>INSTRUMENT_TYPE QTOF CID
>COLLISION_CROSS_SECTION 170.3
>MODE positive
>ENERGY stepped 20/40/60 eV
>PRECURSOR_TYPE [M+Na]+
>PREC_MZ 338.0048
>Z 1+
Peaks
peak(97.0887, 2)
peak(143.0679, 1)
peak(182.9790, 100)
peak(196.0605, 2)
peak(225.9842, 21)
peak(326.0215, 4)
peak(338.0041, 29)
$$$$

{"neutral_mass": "315.0154", "formula": "C13H14ClNO2S2", "fragments": "182.9790 C5H6NNaOS2+", "groups": "methoxy; benzene ring; thiazole; aryl chloride", "smiles": "COc1ccc(Cl)cc1CS(=O)Cc1csc(C)n1", "name": "4-{[(5-chloro-2-methoxyphenyl)methanesulfinyl]methyl}-2-methyl-1,3-thiazole"}
